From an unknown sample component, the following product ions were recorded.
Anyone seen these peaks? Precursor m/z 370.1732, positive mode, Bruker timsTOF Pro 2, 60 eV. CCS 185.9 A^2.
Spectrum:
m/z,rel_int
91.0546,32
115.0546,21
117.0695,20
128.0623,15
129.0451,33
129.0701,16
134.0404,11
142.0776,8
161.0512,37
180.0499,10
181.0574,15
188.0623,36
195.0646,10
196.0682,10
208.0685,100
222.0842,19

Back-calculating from [M+H]+, 370.1732 - 1.0073 yields a neutral mass of 369.1659 Da.
Accurate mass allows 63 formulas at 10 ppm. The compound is C21H21F2N3O (+1.8 ppm, 12 rings plus double bonds).
Main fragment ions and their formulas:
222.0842 C11H10F2N3+, loss of C10H12O
208.0685 C10H8F2N3+, loss of C11H14O
188.0623 C10H7FN3+, loss of C11H15FO
161.0512 C9H6FN2+, loss of C12H16FNO
129.0701 C10H9+, loss of C11H13F2N3O
129.0451 C8H5N2+, loss of C13H17F2NO
117.0695 C9H9+, loss of C12H13F2N3O
115.0546 C9H7+, loss of C12H15F2N3O
91.0546 C7H7+, loss of C14H15F2N3O; benzyl/tropylium
Candidate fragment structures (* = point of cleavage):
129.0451 *c1nc(*)c2ccccc2n1
117.0695 *CCC(*)c1ccccc1
115.0546 *CCC(*)c1ccccc1
91.0546 *C(*)c1ccccc1
Structure: c12ccccc1c(N1CCC(c3ccccc3)C(CO)C1)nc(C(F)F)n2 (C21H21F2N3O).
